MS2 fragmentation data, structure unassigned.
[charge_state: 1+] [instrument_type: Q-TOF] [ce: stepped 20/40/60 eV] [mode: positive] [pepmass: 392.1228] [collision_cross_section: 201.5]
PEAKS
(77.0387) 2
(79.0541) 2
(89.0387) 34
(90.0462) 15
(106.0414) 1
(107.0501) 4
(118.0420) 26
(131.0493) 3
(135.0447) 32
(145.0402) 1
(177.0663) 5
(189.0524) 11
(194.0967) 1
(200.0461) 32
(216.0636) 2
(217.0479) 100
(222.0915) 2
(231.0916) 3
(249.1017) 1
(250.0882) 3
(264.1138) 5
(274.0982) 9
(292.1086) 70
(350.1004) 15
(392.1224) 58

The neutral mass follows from [M+H]+ as 392.1228 - 1.0073 = 391.1155 Da.
Accurate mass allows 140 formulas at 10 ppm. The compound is C19H16F3N3O3 (+2.9 ppm, 12 rings plus double bonds).
Subformula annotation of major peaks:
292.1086 C17H14N3O2+, loss of C2H3F3O
217.0479 C10H8F3O2+, loss of C9H9N3O
189.0524 C9H8F3O+, loss of C10H9N3O2
89.0387 C7H5+, loss of C12H12F3N3O3
Final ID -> Cc1cc(-c2nnco2)ccc1NC(=O)c1ccc(COCC(F)(F)F)cc1 | C19H16F3N3O3
